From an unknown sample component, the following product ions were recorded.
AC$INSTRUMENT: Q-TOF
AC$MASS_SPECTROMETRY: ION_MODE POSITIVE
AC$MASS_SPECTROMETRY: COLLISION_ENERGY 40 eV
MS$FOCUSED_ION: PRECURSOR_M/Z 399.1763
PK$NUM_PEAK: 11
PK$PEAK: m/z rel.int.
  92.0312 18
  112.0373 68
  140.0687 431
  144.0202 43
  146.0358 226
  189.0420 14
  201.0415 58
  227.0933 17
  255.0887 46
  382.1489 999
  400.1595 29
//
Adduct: [M+H]+
Neutral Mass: 398.1678
Precursor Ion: C17H22F3N6O2+
Fragments: 382.1489 C17H19F3N5O2+, 255.0887 C13H11N4O2+, 201.0415 C9H5N4O2+, 140.0687 C5H9F3N+, 112.0373 C3H5F3N+
Neutral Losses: H3N (ammonia) to 382.1489
Formula: C17H21F3N6O2
Rdbe: 9
Groups: amide; tertiary amine; pyrrolidine; pyrazole; pyrimidine; trifluoromethyl
Name: 7-(3-{[ethyl(2,2,2-trifluoroethyl)amino]methyl}pyrrolidine-1-carbonyl)pyrazolo[1,5-a]pyrimidine-3-carboxamide
Smiles: CCN(CC1CCN(C(=O)c2ccnc3c(C(N)=O)cnn23)C1)CC(F)(F)F
